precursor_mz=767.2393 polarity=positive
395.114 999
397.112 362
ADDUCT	[2M+Na]+
FORMULA	C20H21ClN2O3
PRECURSOR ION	C40H42Cl2N4NaO6+
INSTRUMENT	Bruker timsTOF Pro 2
COLLISION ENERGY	stepped 20/40/60 eV
CCS	264.5
